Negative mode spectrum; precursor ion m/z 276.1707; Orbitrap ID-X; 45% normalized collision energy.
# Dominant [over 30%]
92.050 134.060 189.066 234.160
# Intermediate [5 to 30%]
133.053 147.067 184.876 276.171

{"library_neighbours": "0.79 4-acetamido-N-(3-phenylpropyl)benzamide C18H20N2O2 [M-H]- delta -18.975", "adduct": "[M-H]-", "formula": "C15H23N3O2", "precursor_ion": "C15H22N3O2-", "neutral_losses": "C2H2O (ketene) to 234.160", "class": "Benzoic acids and derivatives", "name": "N-Acetylprocainamide", "smiles": "CCN(CC)CCNC(=O)c1ccc(NC(C)=O)cc1"}
